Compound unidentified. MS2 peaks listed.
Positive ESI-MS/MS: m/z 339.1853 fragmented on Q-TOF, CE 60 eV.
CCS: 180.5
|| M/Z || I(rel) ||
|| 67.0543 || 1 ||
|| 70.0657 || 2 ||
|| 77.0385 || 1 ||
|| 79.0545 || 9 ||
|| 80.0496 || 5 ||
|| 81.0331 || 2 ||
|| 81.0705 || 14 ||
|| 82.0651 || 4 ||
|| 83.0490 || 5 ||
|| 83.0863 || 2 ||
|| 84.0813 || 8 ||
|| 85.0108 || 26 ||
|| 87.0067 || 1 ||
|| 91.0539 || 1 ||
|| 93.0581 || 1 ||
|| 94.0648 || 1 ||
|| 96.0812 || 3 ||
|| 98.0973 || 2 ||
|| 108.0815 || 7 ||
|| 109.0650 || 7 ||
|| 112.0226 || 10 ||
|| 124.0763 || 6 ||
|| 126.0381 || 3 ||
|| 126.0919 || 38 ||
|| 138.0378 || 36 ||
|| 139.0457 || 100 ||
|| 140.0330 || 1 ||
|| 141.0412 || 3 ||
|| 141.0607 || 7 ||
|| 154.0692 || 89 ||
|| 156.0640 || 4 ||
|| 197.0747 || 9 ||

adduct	[M+H]+
formula	C16H26N4O2S
smiles	CC(C)c1nc(CCNC(=O)N2CCCC(CC(N)=O)C2)cs1
